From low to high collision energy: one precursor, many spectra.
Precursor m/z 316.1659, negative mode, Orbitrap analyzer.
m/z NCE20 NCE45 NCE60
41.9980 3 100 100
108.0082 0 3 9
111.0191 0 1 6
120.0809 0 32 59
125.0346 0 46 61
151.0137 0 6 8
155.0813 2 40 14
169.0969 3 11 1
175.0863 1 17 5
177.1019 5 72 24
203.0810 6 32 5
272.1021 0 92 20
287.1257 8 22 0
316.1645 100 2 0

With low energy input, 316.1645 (C17H22N3O3-) is the prominent product ion; with high energy input, 41.9980 (CNO-) is.
ADDUCT: [M-H]-
FRAGMENTS: 287.1257 C15H17N3O3-, 272.1021 C14H14N3O3-, 203.0810 C11H11N2O2-, 177.1019 C10H13N2O-, 175.0863 C10H11N2O-, 169.0969 C8H13N2O2-, 155.0813 C7H11N2O2-, 125.0346 C5H5N2O2-
FORMULA: C17H23N3O3
SMILES: CCC1(CC)NC(=O)N(CC(=O)Nc2cc(C)cc(C)c2)C1=O
